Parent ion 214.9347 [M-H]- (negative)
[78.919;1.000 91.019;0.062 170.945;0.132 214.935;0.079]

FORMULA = C7H5BrO3
FRAGMENTS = 170.945 C6H4BrO-, 91.019 C6H3O-, 78.919 Br-
SMILES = O=C(O)c1ccc(Br)c(O)c1
NAME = 4-Bromo-3-hydroxybenzoic acid
INSTRUMENT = Orbitrap ID-X
COLLISION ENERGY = 30% (normalized)
